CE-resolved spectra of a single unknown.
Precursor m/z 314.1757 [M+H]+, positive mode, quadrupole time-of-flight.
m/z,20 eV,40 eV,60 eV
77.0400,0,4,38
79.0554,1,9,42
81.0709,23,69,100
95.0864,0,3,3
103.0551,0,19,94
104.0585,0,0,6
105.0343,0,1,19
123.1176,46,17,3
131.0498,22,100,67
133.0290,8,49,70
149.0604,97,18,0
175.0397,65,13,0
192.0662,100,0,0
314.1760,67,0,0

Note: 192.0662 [C10H10NO3+] is the top peak at low CE, replaced by 81.0709 [C6H9+] once the energy is high.
1. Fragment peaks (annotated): 192.0662 C10H10NO3+; 175.0397 C10H7O3+; 149.0604 C9H9O2+; 133.0290 C8H5O2+; 131.0498 C9H7O+; 123.1176 C9H15+; 105.0343 C7H5O+; 103.0551 C8H7+
2. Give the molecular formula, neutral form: C19H23NO3
3. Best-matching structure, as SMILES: c12ccccc1C(=O)OC2CC(=O)NC(C)C1CC2CCC1C2
